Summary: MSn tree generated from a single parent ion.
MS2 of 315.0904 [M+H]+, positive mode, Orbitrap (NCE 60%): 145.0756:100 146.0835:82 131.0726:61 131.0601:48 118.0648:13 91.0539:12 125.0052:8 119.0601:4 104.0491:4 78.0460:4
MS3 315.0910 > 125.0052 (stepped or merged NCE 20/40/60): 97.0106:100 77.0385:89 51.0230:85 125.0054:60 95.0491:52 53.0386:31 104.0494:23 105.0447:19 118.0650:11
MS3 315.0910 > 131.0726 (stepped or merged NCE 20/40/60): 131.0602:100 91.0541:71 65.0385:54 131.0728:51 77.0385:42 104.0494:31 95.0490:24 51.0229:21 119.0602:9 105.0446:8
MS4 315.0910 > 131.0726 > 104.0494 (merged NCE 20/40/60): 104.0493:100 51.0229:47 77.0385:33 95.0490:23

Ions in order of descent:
C15H15N4O2S+ -(C9H10N4O)-> C6H5OS+
Write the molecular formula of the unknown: C15H14N4O2S. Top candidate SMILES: Cc1ccc(-n2nnnc2CS(=O)(=O)c2ccccc2)cc1.
